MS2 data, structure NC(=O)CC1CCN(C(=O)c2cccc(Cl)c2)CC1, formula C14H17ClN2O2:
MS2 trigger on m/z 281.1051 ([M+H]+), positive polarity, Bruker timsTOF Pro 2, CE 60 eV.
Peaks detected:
74.0153 6
75.0229 23
111.0000 100
138.9951 13
CCS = 164.3
